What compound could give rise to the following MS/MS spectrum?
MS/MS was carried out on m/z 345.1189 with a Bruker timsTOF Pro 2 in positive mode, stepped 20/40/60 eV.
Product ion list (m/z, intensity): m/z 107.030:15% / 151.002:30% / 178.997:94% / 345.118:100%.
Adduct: [M+H]+
Formula: C17H17FN4OS
Smiles: CC(C)c1nnc2n1CCN(C(=O)c1cc3c(F)cccc3s1)C2
